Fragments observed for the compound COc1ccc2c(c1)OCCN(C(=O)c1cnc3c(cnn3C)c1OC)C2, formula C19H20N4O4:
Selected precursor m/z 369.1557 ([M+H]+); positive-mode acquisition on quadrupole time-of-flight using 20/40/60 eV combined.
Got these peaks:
Product m/z	int	ion
132.0565	10	C7H6N3+
147.0433	3	C9H7O2+
160.0517	2	C8H6N3O+
162.0664	3	C8H8N3O+
163.0747	4	C10H11O2+
164.0821	3	C8H10N3O+
175.0466	14
176.0468	10	C8H6N3O2+
178.0872	13	C10H12NO2+
190.0621	100	C9H8N3O2+
192.0775	10	C9H10N3O2+
201.0780	2	C10H9N4O+
233.1042	12	C11H13N4O2+
369.1568	83	C19H21N4O4+
